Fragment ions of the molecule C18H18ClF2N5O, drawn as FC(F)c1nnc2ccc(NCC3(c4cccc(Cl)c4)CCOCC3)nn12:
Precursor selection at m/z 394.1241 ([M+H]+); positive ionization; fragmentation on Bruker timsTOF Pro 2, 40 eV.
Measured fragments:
Product m/z   rel. int.  annotation
   125.0159           8
   151.0425           6
   166.0528           4    C6H5FN5+
   171.0483         100   C6H5F2N4+
   186.0593          30   C6H6F2N5+
   198.0594           9   C7H6F2N5+
   199.0670          28
   394.1240          91 C18H19ClF2N5O+
CCS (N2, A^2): 186.7
